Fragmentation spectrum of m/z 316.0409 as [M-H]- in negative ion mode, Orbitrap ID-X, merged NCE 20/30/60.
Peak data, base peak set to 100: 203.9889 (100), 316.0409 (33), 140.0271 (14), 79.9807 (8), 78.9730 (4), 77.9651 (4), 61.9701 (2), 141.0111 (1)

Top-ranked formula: C13H16ClNO4S. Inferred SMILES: OC(=O)C1(CNS(=O)(=O)c2ccc(Cl)cc2C)CCC1.
